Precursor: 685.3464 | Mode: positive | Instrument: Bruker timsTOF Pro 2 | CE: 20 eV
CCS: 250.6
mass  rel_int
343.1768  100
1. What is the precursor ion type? [2M+H]+
2. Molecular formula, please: C18H22N4O3
3. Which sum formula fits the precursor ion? C36H45N8O6+
